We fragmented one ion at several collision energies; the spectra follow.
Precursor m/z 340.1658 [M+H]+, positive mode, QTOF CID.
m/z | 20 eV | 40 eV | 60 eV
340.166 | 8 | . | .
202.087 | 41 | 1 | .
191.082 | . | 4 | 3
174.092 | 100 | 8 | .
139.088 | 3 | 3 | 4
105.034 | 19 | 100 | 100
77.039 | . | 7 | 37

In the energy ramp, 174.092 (C11H12NO+) starts as the base peak and 105.034 (C7H5O+) ends as it.
- Assign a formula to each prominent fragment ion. 202.087 C12H12NO2+; 174.092 C11H12NO+; 105.034 C7H5O+; 77.039 C6H5+
- Molecular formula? C19H21N3O3
- Molecular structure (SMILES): C(=O)(C1CCCN1C(=O)c1ccccc1)N(C)c1cc(OC)ccn1
